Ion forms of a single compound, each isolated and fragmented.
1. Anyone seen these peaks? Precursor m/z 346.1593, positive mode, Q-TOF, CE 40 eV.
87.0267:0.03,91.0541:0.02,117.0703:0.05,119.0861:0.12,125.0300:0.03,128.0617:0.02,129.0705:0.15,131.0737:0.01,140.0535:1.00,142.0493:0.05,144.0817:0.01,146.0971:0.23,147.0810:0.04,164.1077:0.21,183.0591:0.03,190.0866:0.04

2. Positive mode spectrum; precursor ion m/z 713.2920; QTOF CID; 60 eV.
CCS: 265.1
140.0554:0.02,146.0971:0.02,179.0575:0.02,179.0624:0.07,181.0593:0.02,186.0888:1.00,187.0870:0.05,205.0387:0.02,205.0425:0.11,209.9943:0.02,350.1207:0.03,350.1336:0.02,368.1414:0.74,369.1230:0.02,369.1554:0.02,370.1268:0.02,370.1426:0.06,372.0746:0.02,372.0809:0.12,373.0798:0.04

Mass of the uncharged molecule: 345.1520 from 346.1593 as [M+H]+, 345.1514 from 713.2920 as [2M+Na]+.
Anyone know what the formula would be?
C18H23N3O2S
Exercise: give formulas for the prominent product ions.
from the [2M+Na]+ precursor, 187.0870 C11H11N2O+; 186.0888 C10H13NNaO+; 179.0624 C7H12N2NaS+
Please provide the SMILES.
CCc1cnc(C(C)NC(=O)N2CCc3ccccc3C2CO)s1
